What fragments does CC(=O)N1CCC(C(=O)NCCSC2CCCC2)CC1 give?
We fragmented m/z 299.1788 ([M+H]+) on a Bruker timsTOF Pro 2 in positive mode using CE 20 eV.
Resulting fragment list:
+++, above 30% of base peak: 112.076 / 129.074 / 197.129 / 231.117 / 299.179
++, 5-30%: 126.092 / 154.087
+, below 5%: 146.101 / 155.118 / 257.169
CCS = 171.0
